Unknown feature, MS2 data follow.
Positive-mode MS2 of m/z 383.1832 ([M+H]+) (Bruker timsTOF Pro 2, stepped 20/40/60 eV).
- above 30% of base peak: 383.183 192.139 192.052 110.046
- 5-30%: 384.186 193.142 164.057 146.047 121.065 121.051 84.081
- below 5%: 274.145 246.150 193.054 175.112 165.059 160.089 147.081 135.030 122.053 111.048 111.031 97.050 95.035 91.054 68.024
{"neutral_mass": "382.1753", "precursor_ion": "C19H23N6O3+", "fragments": "192.139 C12H18NO+, 192.052 C7H6N5O2+, 175.112 C12H15O+, 164.057 C6H6N5O+, 146.047 C6H4N5+, 121.065 C8H9O+, 110.046 C3H4N5+, 84.081 C5H10N+", "diagnostic_ions": "91.054 = benzyl/tropylium; 84.081 = tetrahydropyridinium (piperidine type)", "formula": "C19H22N6O3", "rdbe": "12", "groups": "amide; methoxy; benzene ring; piperidine", "smiles": "COc1cccc(C2CCN(C(=O)CCc3nc(-c4nnc[nH]4)no3)CC2)c1"}
